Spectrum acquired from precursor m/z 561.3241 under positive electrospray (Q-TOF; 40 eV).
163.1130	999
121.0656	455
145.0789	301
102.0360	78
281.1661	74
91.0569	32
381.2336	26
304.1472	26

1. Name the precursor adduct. [2M+H]+
2. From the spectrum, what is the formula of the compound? C15H21FN2O2
3. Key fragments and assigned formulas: 281.1661 C15H22FN2O2+; 145.0789 C6H10FN2O+; 102.0360 C4H5FNO+
4. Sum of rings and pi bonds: 6
5. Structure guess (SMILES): CC(C)Oc1ccc(C(C)NC(=O)N2CC(F)C2)cc1
